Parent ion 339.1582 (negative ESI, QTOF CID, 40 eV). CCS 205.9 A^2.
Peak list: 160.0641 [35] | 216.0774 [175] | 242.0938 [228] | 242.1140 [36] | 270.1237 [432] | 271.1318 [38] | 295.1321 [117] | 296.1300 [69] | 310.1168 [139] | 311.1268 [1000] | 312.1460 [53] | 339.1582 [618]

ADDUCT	[M-H]-
NEUTRAL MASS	340.1648
PRECURSOR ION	C17H19N6O2-
FRAGMENTS	311.1268 C15H15N6O2-; 270.1237 C15H16N3O2-; 242.0938 C13H12N3O2-
NEUTRAL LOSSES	C2H4 (ethylene) to 311.1268
FORMULA	C17H20N6O2
RDBE	11
GROUPS	amide, benzene ring, piperidine, imidazole
SMILES	CCn1c(=O)[nH]c2cc(C(=O)N3CCC(n4cncn4)CC3)ccc21
